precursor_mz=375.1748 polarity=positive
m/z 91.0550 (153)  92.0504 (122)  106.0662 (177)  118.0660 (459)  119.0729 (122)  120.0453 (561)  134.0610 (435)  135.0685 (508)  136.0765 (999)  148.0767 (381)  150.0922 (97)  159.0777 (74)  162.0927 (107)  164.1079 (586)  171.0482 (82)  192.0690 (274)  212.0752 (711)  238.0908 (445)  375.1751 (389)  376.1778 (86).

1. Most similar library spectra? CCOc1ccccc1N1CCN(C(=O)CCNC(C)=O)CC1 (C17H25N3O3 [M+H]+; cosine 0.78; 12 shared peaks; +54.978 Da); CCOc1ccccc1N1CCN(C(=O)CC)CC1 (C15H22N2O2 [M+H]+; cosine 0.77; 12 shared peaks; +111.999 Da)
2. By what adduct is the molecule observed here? [M+H]+
3. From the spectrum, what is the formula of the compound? C18H20F2N6O
4. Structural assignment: CCOc1ccccc1N1CCN(c2ccc3nnc(C(F)F)n3n2)CC1
5. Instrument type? Bruker timsTOF Pro 2
6. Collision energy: 40 eV
7. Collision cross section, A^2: 187.8
